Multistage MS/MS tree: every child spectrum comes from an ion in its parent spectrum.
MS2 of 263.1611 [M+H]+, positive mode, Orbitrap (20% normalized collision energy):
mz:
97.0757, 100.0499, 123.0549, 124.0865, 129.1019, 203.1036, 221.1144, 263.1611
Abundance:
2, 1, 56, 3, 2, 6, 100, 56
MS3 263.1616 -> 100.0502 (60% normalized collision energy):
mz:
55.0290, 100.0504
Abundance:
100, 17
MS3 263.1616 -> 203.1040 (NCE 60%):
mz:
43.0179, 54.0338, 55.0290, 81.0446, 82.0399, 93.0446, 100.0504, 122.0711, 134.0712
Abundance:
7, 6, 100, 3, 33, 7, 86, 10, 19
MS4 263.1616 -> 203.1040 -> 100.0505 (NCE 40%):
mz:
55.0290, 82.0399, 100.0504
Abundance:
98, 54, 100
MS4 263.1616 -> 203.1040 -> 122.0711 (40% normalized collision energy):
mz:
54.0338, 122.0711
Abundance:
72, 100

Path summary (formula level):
C12H19N6O+ -(C3H8O)-> C9H11N6+ -(C3H3N3)-> C6H8N3+
FORMULA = C12H18N6O
SMILES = Cc1cc(C(=O)NCc2nncn2C(C)C)n(C)n1
NAME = 1,3-dimethyl-N-{[4-(propan-2-yl)-4H-1,2,4-triazol-3-yl]methyl}-1H-pyrazole-5-carboxamide
